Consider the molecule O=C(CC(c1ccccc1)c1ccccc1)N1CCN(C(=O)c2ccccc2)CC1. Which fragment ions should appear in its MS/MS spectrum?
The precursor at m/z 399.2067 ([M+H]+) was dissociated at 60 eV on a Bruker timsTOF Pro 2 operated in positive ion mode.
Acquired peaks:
77.0388[0.40]; 105.0338[1.00]
151.0543[0.04]; 152.0626[0.38]
165.0704[0.38]; 167.0860[0.84]
CCS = 202.7
